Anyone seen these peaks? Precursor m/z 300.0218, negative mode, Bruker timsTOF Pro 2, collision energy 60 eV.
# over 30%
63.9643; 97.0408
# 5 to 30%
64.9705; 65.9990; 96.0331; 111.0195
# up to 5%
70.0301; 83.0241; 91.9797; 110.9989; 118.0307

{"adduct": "[M-H]-", "formula": "C11H12ClN3O3S", "groups": "aniline nitrogen, sulfonamide, benzene ring, aryl chloride", "smiles": "c1(C)onc(N)c1S(=O)(=O)NCc1ccccc1Cl"}
